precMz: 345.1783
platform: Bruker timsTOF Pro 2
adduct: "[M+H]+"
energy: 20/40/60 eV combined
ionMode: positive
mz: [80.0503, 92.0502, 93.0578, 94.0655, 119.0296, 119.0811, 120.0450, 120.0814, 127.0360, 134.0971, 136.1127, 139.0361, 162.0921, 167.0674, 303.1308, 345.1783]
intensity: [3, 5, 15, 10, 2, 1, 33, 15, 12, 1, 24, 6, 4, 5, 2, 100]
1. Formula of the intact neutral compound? C20H22F2N2O
2. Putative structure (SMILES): CC(C)C(C(=O)NCC1(c2ccc(F)cc2F)CC1)c1ccncc1
